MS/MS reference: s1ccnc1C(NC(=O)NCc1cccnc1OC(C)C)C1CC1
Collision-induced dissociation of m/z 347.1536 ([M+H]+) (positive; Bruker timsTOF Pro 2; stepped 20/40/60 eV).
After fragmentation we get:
**30-100%** 138.0378
**5-30%** 108.0453; 123.0146; 125.0716; 136.0223; 155.0645
**0-5%** 181.0436
Collision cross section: 181.3
